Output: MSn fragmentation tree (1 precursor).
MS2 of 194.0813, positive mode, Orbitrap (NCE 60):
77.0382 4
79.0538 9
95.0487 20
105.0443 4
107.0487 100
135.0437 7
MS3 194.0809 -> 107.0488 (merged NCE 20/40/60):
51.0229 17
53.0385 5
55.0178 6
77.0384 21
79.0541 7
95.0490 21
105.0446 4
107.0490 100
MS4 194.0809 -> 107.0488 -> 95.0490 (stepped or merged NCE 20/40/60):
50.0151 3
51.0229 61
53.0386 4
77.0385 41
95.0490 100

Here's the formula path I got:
C10H12NO3+ -(C3H5NO2)-> C7H7O+ -(C)-> C6H7O+
Q: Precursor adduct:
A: [M+H]+
Q: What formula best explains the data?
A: C10H11NO3
Q: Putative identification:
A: 4-(acetamidomethyl)benzoic acid
Q: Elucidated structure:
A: CC(=O)NCc1ccc(C(=O)O)cc1
